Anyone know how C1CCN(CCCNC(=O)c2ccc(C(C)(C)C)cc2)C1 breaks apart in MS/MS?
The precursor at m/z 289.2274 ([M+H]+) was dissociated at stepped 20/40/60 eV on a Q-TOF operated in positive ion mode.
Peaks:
<Mz>84.081 91.054 105.070 117.070 118.078 133.102 146.073 161.097 218.155 289.228</Mz>
<rel_int>21 73 87 26 128 45 133 999 471 729</rel_int>
<assignment>"C5H10N+" "" "" "C9H9+" "C9H10+" "C10H13+" "C10H10O+" "C11H13O+" "C14H20NO+" "C18H29N2O+"</assignment>
